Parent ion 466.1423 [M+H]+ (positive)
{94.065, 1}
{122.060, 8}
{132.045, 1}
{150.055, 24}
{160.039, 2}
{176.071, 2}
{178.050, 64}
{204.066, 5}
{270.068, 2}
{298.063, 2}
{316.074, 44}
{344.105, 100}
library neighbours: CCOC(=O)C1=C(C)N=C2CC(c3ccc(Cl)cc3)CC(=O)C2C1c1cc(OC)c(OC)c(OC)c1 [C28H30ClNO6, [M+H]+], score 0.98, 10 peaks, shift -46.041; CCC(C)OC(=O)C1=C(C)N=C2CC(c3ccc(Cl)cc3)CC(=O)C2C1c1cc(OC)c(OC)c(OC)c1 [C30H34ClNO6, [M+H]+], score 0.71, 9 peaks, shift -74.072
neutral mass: 465.1343
formula: C26H24ClNO5
smiles: CCOC(=O)C1=C(C)NC2=C(C(=O)CC(c3ccc(Cl)cc3)C2)C1c1ccc2c(c1)OCO2
instrument: Orbitrap ID-X, MSn scans merged into one pseudo-MS2
collision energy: stepped or merged NCE 15/20/40/60
